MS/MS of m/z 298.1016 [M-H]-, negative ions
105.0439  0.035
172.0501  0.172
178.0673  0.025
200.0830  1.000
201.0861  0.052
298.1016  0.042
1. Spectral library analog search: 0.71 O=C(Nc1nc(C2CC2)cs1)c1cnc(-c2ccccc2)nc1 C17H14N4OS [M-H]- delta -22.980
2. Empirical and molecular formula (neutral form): C16H17N3OS
3. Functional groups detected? amide; aniline nitrogen; benzene ring; thiazole
4. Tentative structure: O=C(Nc1nc(C2CC2)cs1)c1ccc2c(c1)CCCN2
5. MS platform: Bruker timsTOF Pro 2
6. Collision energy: 40 eV
7. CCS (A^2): 181.2
